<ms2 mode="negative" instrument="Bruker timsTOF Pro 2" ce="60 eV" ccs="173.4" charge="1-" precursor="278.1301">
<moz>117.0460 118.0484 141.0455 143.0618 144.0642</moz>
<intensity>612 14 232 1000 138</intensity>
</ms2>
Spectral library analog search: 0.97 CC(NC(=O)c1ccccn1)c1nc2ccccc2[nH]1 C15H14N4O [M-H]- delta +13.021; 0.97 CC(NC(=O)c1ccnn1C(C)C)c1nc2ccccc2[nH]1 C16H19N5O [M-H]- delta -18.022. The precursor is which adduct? [M-H]-. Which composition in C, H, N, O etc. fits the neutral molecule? C17H17N3O. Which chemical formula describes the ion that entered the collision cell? C17H16N3O-. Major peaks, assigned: 143.0618 C9H7N2-, 141.0455 C9H5N2-, 117.0460 C7H5N2-. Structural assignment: Cc1ccc(C(=O)NC(C)c2nc3ccccc3[nH]2)cc1. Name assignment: N-[(1S)-1-(1H-1,3-benzodiazol-2-yl)ethyl]-4-methylbenzamide.
